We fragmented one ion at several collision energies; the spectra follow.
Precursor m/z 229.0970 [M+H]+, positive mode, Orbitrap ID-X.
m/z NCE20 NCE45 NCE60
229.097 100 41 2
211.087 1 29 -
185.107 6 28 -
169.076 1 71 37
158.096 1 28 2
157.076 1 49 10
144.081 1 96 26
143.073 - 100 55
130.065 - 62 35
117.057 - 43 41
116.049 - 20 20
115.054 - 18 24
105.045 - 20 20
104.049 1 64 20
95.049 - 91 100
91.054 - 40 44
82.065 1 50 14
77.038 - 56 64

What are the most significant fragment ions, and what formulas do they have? 211.087 C13H11N2O+, 185.107 C12H13N2+, 169.076 C11H9N2+, 157.076 C10H9N2+, 105.045 C6H5N2+, 77.038 C6H5+
Give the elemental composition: C13H12N2O2
Can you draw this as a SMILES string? c1cccc(-n2ncc(C(=O)O)c2C2CC2)c1
